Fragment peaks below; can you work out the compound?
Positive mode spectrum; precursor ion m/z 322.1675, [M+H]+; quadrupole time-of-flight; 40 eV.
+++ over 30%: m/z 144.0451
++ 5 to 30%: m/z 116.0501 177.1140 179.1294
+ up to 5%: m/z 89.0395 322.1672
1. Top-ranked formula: C18H19N5O
2. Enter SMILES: CCNc1cc2c(nn1)CCN(C(=O)c1ccc3cc[nH]c3c1)C2
3. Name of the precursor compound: N-ethyl-6-(1H-indole-6-carbonyl)-5H,6H,7H,8H-pyrido[4,3-c]pyridazin-3-amine
